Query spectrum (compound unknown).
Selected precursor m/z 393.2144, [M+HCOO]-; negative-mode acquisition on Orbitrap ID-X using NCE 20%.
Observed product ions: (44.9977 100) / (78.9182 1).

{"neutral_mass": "348.2161", "precursor_ion": "C19H29N4O5-", "formula": "C18H28N4O3", "rdbe": "7", "groups": "amide; alcohol; piperidine", "name": "2-hydroxy-2-(oxan-4-yl)-1-(4-{5H,6H,7H,8H-[1,2,4]triazolo[4,3-a]pyridin-3-yl}piperidin-1-yl)ethan-1-one", "smiles": "C1CC(C(O)C(=O)N2CCC(c3nnc4n3CCCC4)CC2)CCO1"}
